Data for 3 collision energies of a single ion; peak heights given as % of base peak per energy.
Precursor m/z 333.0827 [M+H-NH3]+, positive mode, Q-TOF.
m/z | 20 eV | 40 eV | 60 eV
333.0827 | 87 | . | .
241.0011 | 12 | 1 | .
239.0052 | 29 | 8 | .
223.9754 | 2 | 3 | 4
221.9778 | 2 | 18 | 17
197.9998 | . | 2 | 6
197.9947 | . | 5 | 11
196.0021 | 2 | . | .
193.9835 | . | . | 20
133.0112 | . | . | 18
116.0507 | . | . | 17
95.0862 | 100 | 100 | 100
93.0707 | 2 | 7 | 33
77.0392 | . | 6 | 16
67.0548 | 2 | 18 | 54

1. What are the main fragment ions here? 239.0052 C10H8ClN2OS+, 221.9778 C10H5ClNOS+, 193.9835 C9H5ClNS+, 95.0862 C7H11+, 93.0707 C7H9+, 77.0392 C6H5+, 67.0548 C5H7+
2. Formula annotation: C17H20ClN3OS
3. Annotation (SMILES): CC1(N)CCC(NC(=O)c2cc(-c3ccc(Cl)cc3)ns2)CC1
4. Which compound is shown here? N-(4-amino-4-methylcyclohexyl)-3-(4-chlorophenyl)-1,2-thiazole-5-carboxamide
